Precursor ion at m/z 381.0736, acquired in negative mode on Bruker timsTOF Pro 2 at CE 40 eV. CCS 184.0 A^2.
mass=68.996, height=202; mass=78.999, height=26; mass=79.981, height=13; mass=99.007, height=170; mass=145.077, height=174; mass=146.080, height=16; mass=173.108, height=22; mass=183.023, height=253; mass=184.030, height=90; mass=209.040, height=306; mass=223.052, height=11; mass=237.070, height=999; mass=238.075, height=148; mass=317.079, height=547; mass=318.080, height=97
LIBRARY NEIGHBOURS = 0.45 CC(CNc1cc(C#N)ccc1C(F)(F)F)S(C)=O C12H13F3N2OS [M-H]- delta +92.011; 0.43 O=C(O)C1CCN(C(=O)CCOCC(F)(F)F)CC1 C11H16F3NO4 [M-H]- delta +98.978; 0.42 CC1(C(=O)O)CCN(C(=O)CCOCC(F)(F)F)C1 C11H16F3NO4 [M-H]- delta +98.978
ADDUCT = [M-H]-
FORMULA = C14H17F3N2O5S
SMILES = NS(=O)(=O)c1ccc(N2CCCC(OCC(F)(F)F)C2)c(C(=O)O)c1
